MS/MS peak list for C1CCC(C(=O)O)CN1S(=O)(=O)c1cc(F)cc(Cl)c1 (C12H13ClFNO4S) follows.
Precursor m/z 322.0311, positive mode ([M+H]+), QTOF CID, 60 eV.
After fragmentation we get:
over 30%: [128.9903]
5 to 30%: [108.9839	156.9962]
up to 5%: [74.0156	82.0656	94.0209]
